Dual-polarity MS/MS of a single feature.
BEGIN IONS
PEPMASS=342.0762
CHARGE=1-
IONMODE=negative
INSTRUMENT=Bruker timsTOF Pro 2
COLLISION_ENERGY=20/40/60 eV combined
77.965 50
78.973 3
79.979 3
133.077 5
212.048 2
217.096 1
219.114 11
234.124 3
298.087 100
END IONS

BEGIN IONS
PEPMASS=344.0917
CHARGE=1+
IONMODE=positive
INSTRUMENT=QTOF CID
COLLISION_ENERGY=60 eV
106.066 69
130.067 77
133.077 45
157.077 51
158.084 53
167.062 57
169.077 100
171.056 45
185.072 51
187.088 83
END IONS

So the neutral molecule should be 343.0835 from 342.0762 as [M-H]-, 343.0844 from 344.0917 as [M+H]+.
Elemental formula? C13H17N3O6S. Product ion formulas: from the [M+H]+ precursor, 187.088 C11H11N2O+; 185.072 C11H9N2O+; 169.077 C11H9N2+; 133.077 C8H9N2+; 106.066 C7H8N+. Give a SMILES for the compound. COC(C)(C(=O)O)C(=O)Nc1ccc2c(c1)N(S(N)(=O)=O)CC2.
